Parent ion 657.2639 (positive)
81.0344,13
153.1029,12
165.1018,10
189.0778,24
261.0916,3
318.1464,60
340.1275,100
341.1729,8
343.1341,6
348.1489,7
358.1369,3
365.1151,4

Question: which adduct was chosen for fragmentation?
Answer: [2M+Na]+
Question: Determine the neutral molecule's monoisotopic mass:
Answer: 317.1376
Question: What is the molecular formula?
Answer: C16H19N3O4
Question: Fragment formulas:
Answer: 340.1275 C16H19N3NaO4+; 81.0344 C5H5O+
Question: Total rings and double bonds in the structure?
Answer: 9
Question: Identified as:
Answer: 5-[2-(4-methylpiperidin-1-yl)-2-oxoethoxy]-1,3-benzoxazole-2-carboxamide
Question: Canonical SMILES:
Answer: C1CN(C(=O)COc2ccc3oc(C(N)=O)nc3c2)CCC1C
Question: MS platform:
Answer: Bruker timsTOF Pro 2
Question: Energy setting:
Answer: 40 eV
Question: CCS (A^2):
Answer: 246.0
